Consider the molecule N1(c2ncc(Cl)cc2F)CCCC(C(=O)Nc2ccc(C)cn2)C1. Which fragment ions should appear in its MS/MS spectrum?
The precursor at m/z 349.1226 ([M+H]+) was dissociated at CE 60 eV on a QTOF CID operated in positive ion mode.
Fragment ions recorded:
213.060 32
185.029 100
173.029 17
171.013 29
165.022 11
159.013 75
156.997 22
147.997 10
129.986 52
121.076 10
109.077 17
92.050 20
Collision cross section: 179.1
